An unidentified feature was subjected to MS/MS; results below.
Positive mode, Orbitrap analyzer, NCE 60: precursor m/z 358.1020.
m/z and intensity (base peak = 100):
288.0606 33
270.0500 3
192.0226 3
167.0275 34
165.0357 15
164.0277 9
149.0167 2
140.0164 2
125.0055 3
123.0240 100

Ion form [M+H]+; neutral M computed as 358.1020 - 1.0073 = 357.0947.
Formula: C18H16FN3O2S, 0.0 ppm, RDBE 12 (one of 52 candidates at 5 ppm).
Top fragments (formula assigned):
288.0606 C14H11FN3OS+, loss of C4H6O
270.0500 C14H9FN3S+, loss of C4H8O2
192.0226 C8H6N3OS+, loss of C10H11FO
164.0277 C7H6N3S+, loss of C11H11FO2
123.0240 C7H4FO+, loss of C11H13N3OS
Fragment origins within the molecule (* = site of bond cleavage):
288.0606 *Nc1nc2ccc(NC(=O)c3ccccc3F)cc2s1
164.0277 *Nc1ccc2nc(N*)sc2c1
123.0240 *C(=O)c1ccccc1F
Result: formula C18H16FN3O2S, SMILES CCCC(=O)Nc1nc2ccc(NC(=O)c3ccccc3F)cc2s1
